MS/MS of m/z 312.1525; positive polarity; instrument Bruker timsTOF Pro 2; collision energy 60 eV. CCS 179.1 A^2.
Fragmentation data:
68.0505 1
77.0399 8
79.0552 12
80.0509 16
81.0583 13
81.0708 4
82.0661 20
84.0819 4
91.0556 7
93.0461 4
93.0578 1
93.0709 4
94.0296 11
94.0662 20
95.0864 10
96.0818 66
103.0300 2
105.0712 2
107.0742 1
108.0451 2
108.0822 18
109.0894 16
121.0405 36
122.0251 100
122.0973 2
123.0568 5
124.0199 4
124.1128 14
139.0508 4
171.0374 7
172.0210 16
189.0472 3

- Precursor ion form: [M+H]+
- So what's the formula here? C15H19F2N3O2
- Structure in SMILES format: CC1(NC(=O)c2ccc(OC(F)F)nc2)CN2CCC1CC2
